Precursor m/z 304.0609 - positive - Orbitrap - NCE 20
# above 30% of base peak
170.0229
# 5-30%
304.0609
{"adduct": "[M+H]+", "candidate_formulas": "C10H11ClFN5O3 (+0.6 ppm), C11H9N7O2S (-0.7 ppm), C8H13ClF3N5S (+1.3 ppm), C10H13N3O6S (+3.7 ppm); 26 CHNOPSFCl formulas within 5 ppm", "formula": "C10H11ClFN5O3", "precursor_ion": "C10H12ClFN5O3+", "class": "Purine nucleosides / Purine 2-deoxyribonucleosides", "smiles": "Nc1nc(Cl)nc2c1ncn2C1OC(CO)C(O)C1F", "name": "Clofarabine"}
